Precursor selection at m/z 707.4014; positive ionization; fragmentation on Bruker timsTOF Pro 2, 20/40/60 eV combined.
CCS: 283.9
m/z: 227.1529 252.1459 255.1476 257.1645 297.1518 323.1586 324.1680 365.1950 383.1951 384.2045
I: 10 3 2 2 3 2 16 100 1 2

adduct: [2M+Na]+
formula: C19H26N4O2
smiles: Cc1noc(C)c1NC(=O)N1CCN(Cc2ccccc2)C(C)(C)C1
